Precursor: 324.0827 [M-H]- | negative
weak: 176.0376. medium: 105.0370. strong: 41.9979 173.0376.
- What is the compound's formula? C14H16FN3O3S
- Which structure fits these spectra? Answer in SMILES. CCOCCSc1nnc(CNC(=O)c2ccc(F)cc2)o1
- Which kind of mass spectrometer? Orbitrap ID-X
- Collision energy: 20% (normalized)
